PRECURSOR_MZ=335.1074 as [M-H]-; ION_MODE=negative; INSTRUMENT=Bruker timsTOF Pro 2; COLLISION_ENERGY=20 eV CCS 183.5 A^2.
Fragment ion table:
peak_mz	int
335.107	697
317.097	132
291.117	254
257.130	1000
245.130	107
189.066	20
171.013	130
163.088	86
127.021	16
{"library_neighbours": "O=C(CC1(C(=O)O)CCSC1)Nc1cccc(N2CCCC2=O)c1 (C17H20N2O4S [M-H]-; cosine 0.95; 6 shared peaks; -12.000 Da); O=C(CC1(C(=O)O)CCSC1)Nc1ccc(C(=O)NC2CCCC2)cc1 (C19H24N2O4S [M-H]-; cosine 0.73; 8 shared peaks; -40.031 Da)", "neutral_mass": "336.1144", "formula": "C16H20N2O4S", "precursor_ion": "C16H19N2O4S-", "fragments": "317.097 C16H17N2O3S-, 291.117 C15H19N2O2S-, 257.130 C15H17N2O2-, 245.130 C14H17N2O2-, 171.013 C7H7O3S-", "smiles": "CC(=O)Nc1cc(NC(=O)CC2(C(=O)O)CCSC2)ccc1C", "name": "3-{[(3-acetamido-4-methylphenyl)carbamoyl]methyl}thiolane-3-carboxylic acid"}
